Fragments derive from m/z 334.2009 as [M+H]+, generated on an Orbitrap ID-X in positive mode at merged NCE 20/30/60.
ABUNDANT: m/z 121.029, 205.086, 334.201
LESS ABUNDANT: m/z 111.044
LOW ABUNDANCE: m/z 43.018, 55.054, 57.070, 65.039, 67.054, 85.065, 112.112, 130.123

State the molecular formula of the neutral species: C19H27NO4
Identify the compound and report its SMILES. CC1(CO)CCCN(C(=O)c2ccc(OC3CCOCC3)cc2)C1
